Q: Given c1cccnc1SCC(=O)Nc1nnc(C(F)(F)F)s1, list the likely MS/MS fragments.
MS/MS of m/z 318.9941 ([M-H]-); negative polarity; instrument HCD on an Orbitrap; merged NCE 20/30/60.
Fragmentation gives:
**HIGH [>30%]** 57.975 167.985 245.011 318.993
**MID [5-30%]** 72.986 109.001 110.006 118.040 184.946
**LOW [<5%]** 112.967
